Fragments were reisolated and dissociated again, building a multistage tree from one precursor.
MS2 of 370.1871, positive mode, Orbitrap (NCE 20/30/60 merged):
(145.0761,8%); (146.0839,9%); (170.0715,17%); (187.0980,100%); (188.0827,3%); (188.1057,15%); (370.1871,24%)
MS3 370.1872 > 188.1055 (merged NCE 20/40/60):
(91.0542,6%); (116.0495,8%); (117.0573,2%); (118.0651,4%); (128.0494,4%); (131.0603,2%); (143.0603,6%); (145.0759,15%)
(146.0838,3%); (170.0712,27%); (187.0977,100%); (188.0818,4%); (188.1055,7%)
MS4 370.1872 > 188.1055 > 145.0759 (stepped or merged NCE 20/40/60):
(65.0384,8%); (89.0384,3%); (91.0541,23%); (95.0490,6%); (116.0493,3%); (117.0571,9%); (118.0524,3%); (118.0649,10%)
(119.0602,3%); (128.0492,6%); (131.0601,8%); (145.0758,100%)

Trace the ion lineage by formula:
C19H24N5O3+ -(C9H12NO3)-> C10H12N4+ -(CH3N2)-> C9H9N2+
adduct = [M+H]+
formula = C19H23N5O3
smiles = O(C)c1cc(NCc2ccc3nc(N)nc(N)c3c2C)cc(OC)c1OC
name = trimetrexate
